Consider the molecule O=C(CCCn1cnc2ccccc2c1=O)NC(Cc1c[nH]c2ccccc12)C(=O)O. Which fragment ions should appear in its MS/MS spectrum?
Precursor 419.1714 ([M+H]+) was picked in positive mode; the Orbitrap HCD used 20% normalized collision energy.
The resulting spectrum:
(86.0599 11) <C4H8NO+>
(159.0916 6) <C10H11N2+>
(187.0866 2) <C11H11N2O+>
(188.0705 6) <C11H10NO2+>
(215.0815 52) <C12H11N2O2+>
(227.1179 4) <C14H15N2O+>
(233.0919 2) <C12H13N2O3+>
(273.1230 100) <C15H17N2O3+>
(373.1655 6) <C22H21N4O2+>
(419.1710 18) <C23H23N4O4+>
